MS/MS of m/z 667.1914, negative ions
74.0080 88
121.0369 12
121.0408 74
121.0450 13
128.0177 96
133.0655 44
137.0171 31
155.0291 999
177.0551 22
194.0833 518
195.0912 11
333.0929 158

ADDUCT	[2M-H]-
FORMULA	C16H18N2O4S
FRAGMENTS	194.0833 C10H12NO3-, 155.0291 C6H7N2OS-, 133.0655 C9H9O-
SMILES	c1csc(CCC(=O)NC(CC(=O)O)c2ccc(OC)cc2)n1
INSTRUMENT	Bruker timsTOF Pro 2
COLLISION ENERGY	60 eV
CCS	246.3
